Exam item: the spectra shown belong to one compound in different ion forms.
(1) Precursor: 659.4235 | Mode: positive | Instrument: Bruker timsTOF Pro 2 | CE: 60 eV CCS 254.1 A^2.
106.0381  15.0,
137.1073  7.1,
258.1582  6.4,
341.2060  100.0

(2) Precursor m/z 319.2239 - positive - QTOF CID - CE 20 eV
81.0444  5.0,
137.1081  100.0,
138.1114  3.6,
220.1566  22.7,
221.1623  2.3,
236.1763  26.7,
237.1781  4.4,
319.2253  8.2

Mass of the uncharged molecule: 318.2171 from 659.4235 as [2M+Na]+; 318.2166 from 319.2239 as [M+H]+.
FORMULA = C16H26N6O
FRAGMENTS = from the [2M+Na]+ precursor, 341.2060 C16H26N6NaO+, 258.1582 C13H21N3NaO+, 137.1073 C8H13N2+, 106.0381 C3H5N3Na+
SMILES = COC1CC(c2nncn2C)N(Cc2cnn(CC(C)C)c2)C1
NAME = 3-[(2S,4R)-4-methoxy-1-{[1-(2-methylpropyl)-1H-pyrazol-4-yl]methyl}pyrrolidin-2-yl]-4-methyl-4H-1,2,4-triazole
